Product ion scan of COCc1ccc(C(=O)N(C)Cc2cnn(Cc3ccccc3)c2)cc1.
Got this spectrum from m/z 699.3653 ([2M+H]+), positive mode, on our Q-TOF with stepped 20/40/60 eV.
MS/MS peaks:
91.054 (30) <C7H7+> / 132.080 (5) <C9H10N+> / 149.060 (37) <C9H9O2+> / 171.092 (25) <C11H11N2+> / 192.102 (8) <C11H14NO2+> / 228.113 (2) <C13H14N3O+> / 275.119 (5) <C18H15N2O+> / 318.161 (27) <C20H20N3O+> / 350.187 (100) <C21H24N3O2+>
CCS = 269.1
